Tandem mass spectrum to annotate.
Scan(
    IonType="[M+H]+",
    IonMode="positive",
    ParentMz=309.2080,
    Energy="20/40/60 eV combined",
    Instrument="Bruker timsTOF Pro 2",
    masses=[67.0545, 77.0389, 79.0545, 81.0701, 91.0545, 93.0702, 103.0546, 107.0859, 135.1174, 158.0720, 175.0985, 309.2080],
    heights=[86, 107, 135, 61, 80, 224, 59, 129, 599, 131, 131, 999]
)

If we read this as [M+H]+, the neutral should be 309.2080 - 1.0073 = 308.2007 Da.
With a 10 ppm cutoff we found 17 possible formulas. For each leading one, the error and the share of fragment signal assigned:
C16H25FN4O -1.7 ppm, 92%
C19H24N4 +2.0 ppm, 100%
C18H28O4 +6.4 ppm, 85%
C16H28N4S -8.9 ppm, 92%
C19H24N4 accounts for the largest share of fragment intensity and is selected (+2.0 ppm, RDBE 10).
Top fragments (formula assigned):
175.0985 C9H11N4+, loss of C10H14
158.0720 C9H8N3+, loss of C10H17N
135.1174 C10H15+, loss of C9H10N4
93.0702 C7H9+, loss of C12H16N4
79.0545 C6H7+, loss of C13H18N4
Parts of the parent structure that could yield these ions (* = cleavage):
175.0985 *NCc1ncn(-c2ccccc2)n1
158.0720 *Cc1ncn(-c2ccccc2)n1
135.1174 *C1C2CC3CC(C2)CC1C3
79.0545 *c1ccccc1
Best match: N-[(1-phenyl-1H-1,2,4-triazol-3-yl)methyl]adamantan-2-amine (C19H24N4), SMILES c1ccc(-n2cnc(CNC3C4CC5CC(C4)CC3C5)n2)cc1
Isomers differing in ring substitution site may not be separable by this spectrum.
